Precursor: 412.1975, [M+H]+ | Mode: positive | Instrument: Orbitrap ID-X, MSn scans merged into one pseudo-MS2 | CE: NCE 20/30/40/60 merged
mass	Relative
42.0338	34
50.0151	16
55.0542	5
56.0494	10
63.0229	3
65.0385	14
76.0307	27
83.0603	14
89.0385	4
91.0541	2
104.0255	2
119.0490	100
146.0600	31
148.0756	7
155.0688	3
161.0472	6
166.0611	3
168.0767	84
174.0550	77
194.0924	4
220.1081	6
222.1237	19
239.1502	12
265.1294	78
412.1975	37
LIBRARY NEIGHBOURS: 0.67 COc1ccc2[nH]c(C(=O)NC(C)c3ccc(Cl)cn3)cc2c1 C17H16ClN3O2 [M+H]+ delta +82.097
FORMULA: C21H25N5O4
SMILES: COc1ccc2cc(C(=O)NC3CCN(c4cn(C)c(=O)n(C)c4=O)CC3)[nH]c2c1
